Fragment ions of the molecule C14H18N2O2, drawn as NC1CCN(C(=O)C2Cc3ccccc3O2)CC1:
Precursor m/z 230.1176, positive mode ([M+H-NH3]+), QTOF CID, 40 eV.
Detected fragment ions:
80.0470 ... 2%
91.0552 ... 100% C7H7+
102.0463 ... 14% C8H6+
119.0501 ... 32% C8H7O+
147.0432 ... 16% C9H7O2+
